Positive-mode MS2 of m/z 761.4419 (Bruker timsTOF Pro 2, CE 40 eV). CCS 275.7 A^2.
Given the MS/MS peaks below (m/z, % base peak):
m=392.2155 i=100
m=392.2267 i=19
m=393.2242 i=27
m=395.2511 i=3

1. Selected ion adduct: [2M+Na]+
2. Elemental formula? C19H27N7O
3. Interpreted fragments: 392.2155 C19H27N7NaO+
